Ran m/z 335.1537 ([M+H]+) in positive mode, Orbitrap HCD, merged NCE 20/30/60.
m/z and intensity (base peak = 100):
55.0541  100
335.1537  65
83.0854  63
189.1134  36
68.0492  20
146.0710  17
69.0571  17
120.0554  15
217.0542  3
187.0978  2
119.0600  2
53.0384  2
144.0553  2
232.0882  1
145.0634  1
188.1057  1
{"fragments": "189.1134 C10H13N4+; 83.0854 C6H11+; 55.0541 C4H7+", "formula": "C16H22N4O2S", "rdbe": "8", "smiles": "N#Cc1ccnc(N2CCN(S(=O)(=O)CC3CCCC3)CC2)c1"}
